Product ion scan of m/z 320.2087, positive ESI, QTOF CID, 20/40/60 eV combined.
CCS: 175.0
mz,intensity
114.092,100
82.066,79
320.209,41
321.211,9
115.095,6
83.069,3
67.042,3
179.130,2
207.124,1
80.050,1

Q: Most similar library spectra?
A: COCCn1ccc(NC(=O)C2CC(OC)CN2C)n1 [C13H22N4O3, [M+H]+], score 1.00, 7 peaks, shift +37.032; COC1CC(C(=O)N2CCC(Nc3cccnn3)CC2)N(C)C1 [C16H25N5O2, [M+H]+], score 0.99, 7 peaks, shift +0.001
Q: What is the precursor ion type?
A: [M+H]+
Q: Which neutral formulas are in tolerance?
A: C16H25N5O2 (+1.9 ppm), C16H33NOS2 (+3.3 ppm), C15H30ClN3O2 (-3.9 ppm), C15H29NO6 (+6.1 ppm); 11 CHNOPSFCl formulas within 10 ppm
Q: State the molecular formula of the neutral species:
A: C16H25N5O2
Q: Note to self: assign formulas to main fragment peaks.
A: 114.092 C6H12NO+, 82.066 C5H8N+, 67.042 C4H5N+
Q: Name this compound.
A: 4-{4-[(2S,4S)-4-methoxy-1-methylpyrrolidine-2-carbonyl]piperazin-1-yl}-2-methylpyrimidine
Q: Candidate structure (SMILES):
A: COC1CC(C(=O)N2CCN(c3ccnc(C)n3)CC2)N(C)C1
